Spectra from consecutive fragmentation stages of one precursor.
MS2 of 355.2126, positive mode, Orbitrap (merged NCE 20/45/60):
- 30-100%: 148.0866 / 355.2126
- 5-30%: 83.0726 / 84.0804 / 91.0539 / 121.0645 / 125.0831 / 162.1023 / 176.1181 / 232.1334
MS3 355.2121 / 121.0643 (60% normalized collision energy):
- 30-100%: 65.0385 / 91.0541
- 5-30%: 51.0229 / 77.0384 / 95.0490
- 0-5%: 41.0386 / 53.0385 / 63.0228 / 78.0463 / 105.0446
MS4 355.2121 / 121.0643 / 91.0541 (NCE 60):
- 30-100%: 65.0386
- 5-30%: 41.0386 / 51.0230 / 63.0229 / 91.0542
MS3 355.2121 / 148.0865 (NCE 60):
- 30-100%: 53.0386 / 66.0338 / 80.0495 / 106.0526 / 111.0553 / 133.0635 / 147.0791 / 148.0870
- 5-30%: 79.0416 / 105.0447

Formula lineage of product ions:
C20H27N4O2+, minus C12H18N4O gives C8H9O+, minus CH2O gives C7H7+
C20H27N4O2+, minus C12H17NO2 gives C8H10N3+
How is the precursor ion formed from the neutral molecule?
[M+H]+
Which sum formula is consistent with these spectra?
C20H26N4O2
Elucidated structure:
Cc1cnc(N(C)C2CCCN(C(=O)COc3ccccc3C)C2)nc1
